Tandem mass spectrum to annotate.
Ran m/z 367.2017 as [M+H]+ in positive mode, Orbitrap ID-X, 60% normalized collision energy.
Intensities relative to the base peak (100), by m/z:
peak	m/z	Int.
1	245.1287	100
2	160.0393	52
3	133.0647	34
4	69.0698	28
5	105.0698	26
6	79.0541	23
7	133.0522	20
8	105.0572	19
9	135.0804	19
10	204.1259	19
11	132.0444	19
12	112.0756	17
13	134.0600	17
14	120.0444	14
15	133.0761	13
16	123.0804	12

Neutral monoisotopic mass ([M+H]+): 367.2017 - 1.0073 = 366.1944 Da
25 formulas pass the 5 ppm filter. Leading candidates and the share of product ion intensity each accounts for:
C22H26N2O3 +0.2 ppm, 100%
C15H26N8OS -1.7 ppm, 88%
C19H27FN2O4 -2.9 ppm, 100%
C16H27N6O2P +3.0 ppm, 100%
C15H23FN8O2 +4.4 ppm, 100%
Fragment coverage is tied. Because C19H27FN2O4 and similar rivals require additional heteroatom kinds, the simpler C22H26N2O3 is chosen (+0.2 ppm; RDBE 11).
The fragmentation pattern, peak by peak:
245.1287 C14H17N2O2+, loss of C8H10O
160.0393 C9H6NO2+, loss of C13H21NO
135.0804 C9H11O+, loss of C13H16N2O2
133.0647 C9H9O+, loss of C13H18N2O2
133.0522 C8H7NO+, loss of C14H20NO2
105.0698 C8H9+, loss of C14H18N2O3
105.0572 C7H7N+, loss of C15H20NO3
79.0541 C6H7+, loss of C16H20N2O3
69.0698 C5H9+, loss of C17H18N2O3
Observed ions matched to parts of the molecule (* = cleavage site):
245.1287 *CC(=O)Nc1cccc(C(=O)N2CCCCC2)c1
160.0393 *CC(=O)Nc1cccc(C(*)=O)c1
135.0804 *COc1cccc(CC)c1
133.0647 *COc1cccc(CC)c1
These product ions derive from CCc1cccc(OCC(=O)Nc2cccc(C(=O)N3CCCCC3)c2)c1, molecular formula C22H26N2O3.
Exact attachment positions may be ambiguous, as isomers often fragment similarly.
